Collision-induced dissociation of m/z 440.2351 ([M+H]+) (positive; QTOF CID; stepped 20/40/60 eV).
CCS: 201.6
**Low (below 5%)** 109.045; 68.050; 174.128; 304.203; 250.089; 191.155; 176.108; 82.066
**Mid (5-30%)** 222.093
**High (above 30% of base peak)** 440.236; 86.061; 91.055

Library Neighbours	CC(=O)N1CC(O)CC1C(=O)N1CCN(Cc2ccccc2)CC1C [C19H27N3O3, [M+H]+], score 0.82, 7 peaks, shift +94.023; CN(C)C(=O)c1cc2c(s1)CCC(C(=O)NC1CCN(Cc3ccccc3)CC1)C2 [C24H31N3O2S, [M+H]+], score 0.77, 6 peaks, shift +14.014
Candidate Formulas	C25H30FN3O3 (+1.6 ppm), C20H31ClFN7O (+3.5 ppm), C16H35FN7O2PS (-3.7 ppm), C15H34N7O6P (-6.8 ppm); 95 CHNOPSFCl formulas within 10 ppm
Formula	C25H30FN3O3
Smiles	CC1CC(NC(=O)C2CC(O)CN2C(=O)Cc2ccccc2F)CN1Cc1ccccc1
